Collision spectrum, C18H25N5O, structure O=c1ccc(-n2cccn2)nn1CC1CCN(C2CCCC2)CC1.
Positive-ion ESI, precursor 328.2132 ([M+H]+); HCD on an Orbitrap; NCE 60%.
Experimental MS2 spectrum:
56.0492 21 C3H6N+
69.0695 97 C5H9+
81.0695 25 C6H9+
98.0961 999 C6H12N+
163.0615 38 C7H7N4O+
166.1590 191 C11H20N+
175.0616 33 C8H7N4O+
